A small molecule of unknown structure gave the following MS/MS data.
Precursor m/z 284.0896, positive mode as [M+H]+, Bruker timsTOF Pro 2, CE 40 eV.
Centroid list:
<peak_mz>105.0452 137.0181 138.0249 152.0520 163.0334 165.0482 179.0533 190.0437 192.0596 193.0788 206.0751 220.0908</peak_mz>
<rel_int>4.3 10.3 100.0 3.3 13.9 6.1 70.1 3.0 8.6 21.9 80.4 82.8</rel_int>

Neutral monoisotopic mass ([M+H]+): 284.0896 - 1.0073 = 283.0823 Da
formula_candidates=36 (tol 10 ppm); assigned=C12H17N3OS2; error=+3.6 ppm; rdbe=6
Subformula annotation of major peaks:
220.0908 C11H14N3S+, loss of CH4OS
206.0751 C10H12N3S+, loss of C2H6OS
192.0596 C9H10N3S+, loss of C3H8OS
165.0482 C8H9N2S+, loss of C4H9NOS
163.0334 C8H7N2S+, loss of C4H11NOS
Spectrum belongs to N-(2-methanesulfinylpropyl)-2,5-dimethylthieno[2,3-d]pyrimidin-4-amine (C12H17N3OS2); structure given as Cc1nc(NCC(C)S(C)=O)c2c(C)csc2n1.
